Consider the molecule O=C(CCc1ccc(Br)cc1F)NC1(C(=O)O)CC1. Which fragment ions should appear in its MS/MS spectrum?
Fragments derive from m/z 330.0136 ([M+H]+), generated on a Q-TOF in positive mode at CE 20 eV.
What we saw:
{"peak_list": [[102.056, 100, "C4H8NO2+"], [200.971, 31, "C8H7BrF+"], [230.964, 9], [284.009, 34, "C12H12BrFNO+"], [312.004, 20, "C13H12BrFNO2+"], [314.001, 27]]}
